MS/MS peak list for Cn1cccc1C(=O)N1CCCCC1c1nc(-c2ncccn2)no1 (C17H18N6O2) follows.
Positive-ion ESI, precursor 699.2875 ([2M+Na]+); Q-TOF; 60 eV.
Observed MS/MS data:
108.041 2
108.045 10
163.128 3
361.138 100
Ion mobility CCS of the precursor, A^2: 247.3
